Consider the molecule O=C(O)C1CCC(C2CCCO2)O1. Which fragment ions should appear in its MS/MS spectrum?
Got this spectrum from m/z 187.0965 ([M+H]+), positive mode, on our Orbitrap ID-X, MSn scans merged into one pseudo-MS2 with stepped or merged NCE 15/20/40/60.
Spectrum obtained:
abundant (>30%): 55.018 [C3H3O+]	97.065 [C6H9O+]	141.091 [C8H13O2+] | less abundant (5-30%): 71.049 [C4H7O+]	95.085 [C7H11+]	123.080 [C8H11O+]	187.096 [C9H15O4+] | low abundance (<5%): 169.086 [C9H13O3+]
